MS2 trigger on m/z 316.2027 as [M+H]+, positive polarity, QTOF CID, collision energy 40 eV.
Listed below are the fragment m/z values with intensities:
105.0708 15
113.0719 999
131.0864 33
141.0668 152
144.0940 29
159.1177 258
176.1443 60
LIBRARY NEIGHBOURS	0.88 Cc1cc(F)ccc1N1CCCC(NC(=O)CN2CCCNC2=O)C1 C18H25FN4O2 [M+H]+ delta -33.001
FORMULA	C18H25N3O2
FRAGMENTS	176.1443 C12H18N+; 159.1177 C12H15+; 141.0668 C6H9N2O2+; 131.0864 C10H11+; 113.0719 C5H9N2O+
GROUPS	amide, urea, benzene ring
SMILES	Cc1ccc2c(c1)CN(C(=O)CN1CCCNC1=O)C(C)(C)C2
